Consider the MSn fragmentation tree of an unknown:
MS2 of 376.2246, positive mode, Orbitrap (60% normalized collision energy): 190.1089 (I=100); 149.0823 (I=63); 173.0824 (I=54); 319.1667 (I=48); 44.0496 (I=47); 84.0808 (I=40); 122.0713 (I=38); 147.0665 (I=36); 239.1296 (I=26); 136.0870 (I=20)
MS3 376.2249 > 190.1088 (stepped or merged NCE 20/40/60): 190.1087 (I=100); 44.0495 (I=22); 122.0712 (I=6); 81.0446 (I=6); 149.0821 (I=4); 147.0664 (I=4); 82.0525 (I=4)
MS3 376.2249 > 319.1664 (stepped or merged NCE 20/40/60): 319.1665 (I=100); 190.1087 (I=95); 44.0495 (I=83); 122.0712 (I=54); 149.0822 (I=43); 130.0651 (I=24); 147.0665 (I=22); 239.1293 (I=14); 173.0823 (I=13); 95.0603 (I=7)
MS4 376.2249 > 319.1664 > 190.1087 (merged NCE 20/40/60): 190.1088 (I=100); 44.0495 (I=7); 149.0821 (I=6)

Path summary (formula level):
C21H26N7+ -(C12H14N2)-> C9H12N5+
C21H26N7+ -(C3H7N)-> C18H19N6+ -(C9H7N)-> C9H12N5+
1. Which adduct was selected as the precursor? [M+H]+
2. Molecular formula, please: C21H25N7
3. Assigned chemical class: Diazinanes / Piperazines
4. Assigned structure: Cc1cc(Nc2cc(N3CCN(C)CC3)nc(C=Cc3ccccc3)n2)n[nH]1
